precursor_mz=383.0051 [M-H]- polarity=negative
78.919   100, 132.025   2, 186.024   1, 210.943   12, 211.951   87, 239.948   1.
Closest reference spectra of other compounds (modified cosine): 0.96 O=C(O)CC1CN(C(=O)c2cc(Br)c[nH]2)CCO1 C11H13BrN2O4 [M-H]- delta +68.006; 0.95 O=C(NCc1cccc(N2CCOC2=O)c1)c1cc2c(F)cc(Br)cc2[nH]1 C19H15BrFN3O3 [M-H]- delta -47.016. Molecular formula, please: C15H14BrFN2O4. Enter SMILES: O=C(O)CC1CN(C(=O)c2cc3c(F)cc(Br)cc3[nH]2)CCO1. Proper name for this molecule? 2-[4-(6-bromo-4-fluoro-1H-indole-2-carbonyl)morpholin-2-yl]acetic acid. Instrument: Bruker timsTOF Pro 2. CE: 60 eV. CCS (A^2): 175.7.
